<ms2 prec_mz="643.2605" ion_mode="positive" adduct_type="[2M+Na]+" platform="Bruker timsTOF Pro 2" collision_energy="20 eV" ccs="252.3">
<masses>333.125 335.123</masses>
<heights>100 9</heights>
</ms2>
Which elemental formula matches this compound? C15H22N2O3S.
